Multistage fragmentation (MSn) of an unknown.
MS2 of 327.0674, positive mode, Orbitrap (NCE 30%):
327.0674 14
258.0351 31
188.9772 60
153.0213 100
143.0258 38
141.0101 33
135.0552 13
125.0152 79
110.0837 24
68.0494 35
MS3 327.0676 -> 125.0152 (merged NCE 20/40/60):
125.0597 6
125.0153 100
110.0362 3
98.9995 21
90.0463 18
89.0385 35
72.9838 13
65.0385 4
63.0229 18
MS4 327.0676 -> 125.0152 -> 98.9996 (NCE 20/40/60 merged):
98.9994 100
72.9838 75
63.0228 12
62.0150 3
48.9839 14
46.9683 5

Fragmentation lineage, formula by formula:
C13H16ClN4O2S+ -(C6H10N4O2S)-> C7H6Cl+ -(C2H2)-> C5H4Cl+
1. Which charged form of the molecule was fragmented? [M+H]+
2. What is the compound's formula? C13H15ClN4O2S
3. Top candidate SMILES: Cc1ccc(Cl)cc1S(=O)(=O)N1CCC(n2ccnn2)C1
